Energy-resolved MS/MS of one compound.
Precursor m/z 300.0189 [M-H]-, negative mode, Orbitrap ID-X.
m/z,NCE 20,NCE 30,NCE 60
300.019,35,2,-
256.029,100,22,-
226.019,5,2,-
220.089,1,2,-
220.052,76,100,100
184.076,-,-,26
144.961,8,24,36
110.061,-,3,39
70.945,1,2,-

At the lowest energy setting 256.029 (C12H12Cl2NO-) is the base peak; at the highest, 220.052 (C12H11ClNO-) is.
Formula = C13H13Cl2NO3
Smiles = O=C(O)c1cc(Cl)c(Cl)cc1C(=O)N1CCCCC1
Name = 4,5-dichloro-2-(piperidin-1-ylcarbonyl)benzoic acid
